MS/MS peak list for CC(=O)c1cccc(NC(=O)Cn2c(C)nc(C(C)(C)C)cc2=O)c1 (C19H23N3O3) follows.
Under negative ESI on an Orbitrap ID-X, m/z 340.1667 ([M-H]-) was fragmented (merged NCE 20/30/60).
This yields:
strong (>30%): 205.0978
medium (5-30%): 134.0608 149.0968 165.1028 179.1186 340.1659
weak (<5%): 177.1027 190.0740 221.1298
